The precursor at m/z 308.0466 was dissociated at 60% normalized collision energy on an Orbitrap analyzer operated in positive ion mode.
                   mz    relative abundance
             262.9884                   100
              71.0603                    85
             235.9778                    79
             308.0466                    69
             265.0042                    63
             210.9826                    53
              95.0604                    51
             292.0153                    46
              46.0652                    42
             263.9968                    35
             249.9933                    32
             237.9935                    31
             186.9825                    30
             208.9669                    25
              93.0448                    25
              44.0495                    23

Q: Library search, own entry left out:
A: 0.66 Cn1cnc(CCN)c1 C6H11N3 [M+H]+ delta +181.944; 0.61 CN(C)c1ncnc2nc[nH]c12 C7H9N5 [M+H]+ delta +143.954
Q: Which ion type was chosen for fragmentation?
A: [M+H]+
Q: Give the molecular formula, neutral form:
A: C13H11Cl2N5
Q: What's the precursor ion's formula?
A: C13H12Cl2N5+
Q: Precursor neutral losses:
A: C2H7N (dimethylamine or ethylamine) to 262.9884
Q: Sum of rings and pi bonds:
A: 10
Q: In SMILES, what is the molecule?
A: CN(C)c1ncnc2c1cnn2-c1ccc(Cl)c(Cl)c1
